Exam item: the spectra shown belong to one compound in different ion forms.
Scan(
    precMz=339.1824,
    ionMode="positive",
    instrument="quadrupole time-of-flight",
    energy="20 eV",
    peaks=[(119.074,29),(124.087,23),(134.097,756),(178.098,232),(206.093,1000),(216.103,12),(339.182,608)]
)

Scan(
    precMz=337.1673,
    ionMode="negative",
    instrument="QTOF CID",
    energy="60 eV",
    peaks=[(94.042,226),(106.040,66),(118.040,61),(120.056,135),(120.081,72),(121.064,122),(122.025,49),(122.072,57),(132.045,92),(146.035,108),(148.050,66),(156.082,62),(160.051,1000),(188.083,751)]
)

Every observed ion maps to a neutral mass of 338.1751 from 339.1824 as [M+H]+, 338.1746 from 337.1673 as [M-H]-.
Chemical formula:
C19H22N4O2
Fragment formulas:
from the [M-H]- precursor, 188.083 C10H10N3O-; 160.051 C8H6N3O-; 146.035 C7H4N3O-; 120.056 C6H6N3-; 94.042 C4H4N3-
Output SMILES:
c1(N2CC(C(=O)N3CCCc4n[nH]cc43)CC2=O)ccccc1CC
